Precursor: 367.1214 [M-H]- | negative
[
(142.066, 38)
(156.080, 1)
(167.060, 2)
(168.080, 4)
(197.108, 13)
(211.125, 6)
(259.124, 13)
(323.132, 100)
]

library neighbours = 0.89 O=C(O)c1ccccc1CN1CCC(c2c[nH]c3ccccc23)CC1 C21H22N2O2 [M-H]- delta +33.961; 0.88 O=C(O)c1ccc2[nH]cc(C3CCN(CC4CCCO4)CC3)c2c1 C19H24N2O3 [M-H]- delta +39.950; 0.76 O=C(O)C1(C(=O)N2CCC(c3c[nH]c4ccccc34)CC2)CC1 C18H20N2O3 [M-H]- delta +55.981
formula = C21H21ClN2O2
precursor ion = C21H20ClN2O2-
neutral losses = CO2 (carbon dioxide) to 323.132
smiles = O=C(O)c1cccc(Cl)c1CN1CCC(c2c[nH]c3ccccc23)CC1
instrument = Bruker timsTOF Pro 2
collision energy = 40 eV
ccs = 207.9
